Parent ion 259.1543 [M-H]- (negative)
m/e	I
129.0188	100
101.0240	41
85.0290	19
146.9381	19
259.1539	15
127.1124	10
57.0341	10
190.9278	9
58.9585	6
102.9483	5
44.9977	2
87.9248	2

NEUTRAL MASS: 260.1624
CANDIDATE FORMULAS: C14H25FOS (+2.2 ppm), C7H17FN10 (-2.3 ppm), C13H24O5 (-3.1 ppm); 4 CHNOPSFCl formulas within 5 ppm
FORMULA: C13H24O5
PRECURSOR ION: C13H23O5-
FRAGMENTS: 129.0188 C5H5O4-; 127.1124 C8H15O-; 101.0240 C4H5O3-; 85.0290 C4H5O2-; 57.0341 C3H5O-
SMILES: O(CCCCCCCC)C(=O)C(O)CCC(=O)O
INSTRUMENT: Orbitrap ID-X
COLLISION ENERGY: merged NCE 15/20/60
